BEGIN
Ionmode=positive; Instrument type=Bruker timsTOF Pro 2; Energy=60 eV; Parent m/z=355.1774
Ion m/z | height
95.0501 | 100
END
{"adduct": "[M+H]+", "formula": "C19H22N4O3", "fragments": "95.0501 C6H7O+", "groups": "methoxy, tertiary amine, pyridine, piperidine, furan", "smiles": "C1CN(Cc2ccc(C)o2)CCC1(OC)c1nc(-c2ccccn2)no1"}
